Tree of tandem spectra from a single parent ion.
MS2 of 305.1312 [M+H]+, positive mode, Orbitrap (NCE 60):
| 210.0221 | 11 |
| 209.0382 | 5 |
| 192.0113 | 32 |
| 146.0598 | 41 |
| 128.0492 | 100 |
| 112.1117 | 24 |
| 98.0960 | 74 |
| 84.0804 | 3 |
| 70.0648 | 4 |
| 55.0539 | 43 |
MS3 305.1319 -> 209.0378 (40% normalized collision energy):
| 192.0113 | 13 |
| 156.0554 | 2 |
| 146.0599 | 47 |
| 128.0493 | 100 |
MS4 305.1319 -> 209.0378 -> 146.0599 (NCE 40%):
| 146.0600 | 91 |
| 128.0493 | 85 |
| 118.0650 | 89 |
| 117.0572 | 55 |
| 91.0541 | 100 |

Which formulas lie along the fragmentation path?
C16H21N2O2S+ -(C7H12)-> C9H9N2O2S+
{"formula": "C16H20N2O2S", "smiles": "CC1CCCC(C)N1S(=O)(=O)c1cccc2cccnc12"}
